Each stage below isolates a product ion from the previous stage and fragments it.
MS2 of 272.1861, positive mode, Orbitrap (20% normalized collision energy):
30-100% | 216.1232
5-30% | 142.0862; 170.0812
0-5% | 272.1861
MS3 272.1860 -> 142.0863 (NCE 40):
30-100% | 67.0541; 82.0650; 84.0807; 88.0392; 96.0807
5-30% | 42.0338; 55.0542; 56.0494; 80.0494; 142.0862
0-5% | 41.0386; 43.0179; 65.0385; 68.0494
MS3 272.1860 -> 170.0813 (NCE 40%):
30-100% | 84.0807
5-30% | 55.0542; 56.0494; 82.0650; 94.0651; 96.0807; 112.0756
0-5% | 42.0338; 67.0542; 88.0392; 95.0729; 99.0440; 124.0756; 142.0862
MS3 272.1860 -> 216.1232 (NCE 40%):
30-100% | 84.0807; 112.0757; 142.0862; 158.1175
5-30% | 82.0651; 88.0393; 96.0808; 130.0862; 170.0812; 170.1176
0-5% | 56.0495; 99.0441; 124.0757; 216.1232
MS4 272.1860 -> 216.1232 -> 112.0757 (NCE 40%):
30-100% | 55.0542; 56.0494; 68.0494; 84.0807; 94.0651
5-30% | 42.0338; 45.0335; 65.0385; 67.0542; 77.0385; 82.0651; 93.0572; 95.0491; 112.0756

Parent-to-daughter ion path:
C14H26NO4+ -(C7H14O2)-> C7H12NO2+
C14H26NO4+ -(C6H14O)-> C8H12NO3+
C14H26NO4+ -(C4H8)-> C10H18NO4+ -(C4H8O3)-> C6H10NO+
adduct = [M+H]+
formula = C14H25NO4
smiles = C1(C(=O)OCC)CCN(C(=O)COC(C)CC)CC1
